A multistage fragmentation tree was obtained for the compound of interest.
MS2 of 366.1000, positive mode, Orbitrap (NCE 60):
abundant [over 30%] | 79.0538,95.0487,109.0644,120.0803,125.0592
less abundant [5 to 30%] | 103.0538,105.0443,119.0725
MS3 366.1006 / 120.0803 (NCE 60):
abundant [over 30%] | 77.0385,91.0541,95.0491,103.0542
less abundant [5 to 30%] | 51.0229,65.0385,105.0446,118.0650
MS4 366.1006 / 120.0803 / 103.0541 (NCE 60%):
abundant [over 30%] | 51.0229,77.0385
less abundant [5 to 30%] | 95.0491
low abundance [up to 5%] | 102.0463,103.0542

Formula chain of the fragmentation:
C17H20NO6S+, minus C9H10O6S gives C8H10N+, minus H3N gives C8H7+
{"adduct": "[M+H]+", "formula": "C17H19NO6S", "smiles": "COc1ccc(OC)c(S(=O)(=O)NC(Cc2ccccc2)C(=O)O)c1"}
